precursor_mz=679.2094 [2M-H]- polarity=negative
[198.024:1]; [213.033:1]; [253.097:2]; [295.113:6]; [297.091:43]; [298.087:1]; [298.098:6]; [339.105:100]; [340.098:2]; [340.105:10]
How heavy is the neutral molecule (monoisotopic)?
340.1093
Neutral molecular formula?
C15H20N2O5S
Formula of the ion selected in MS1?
C30H39N4O10S2-
Structural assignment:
CC(=O)Nc1ccc(S(=O)(=O)N2CCCC2CCC(=O)O)cc1
Which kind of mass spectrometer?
Bruker timsTOF Pro 2
Collision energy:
40 eV
CCS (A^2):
244.7
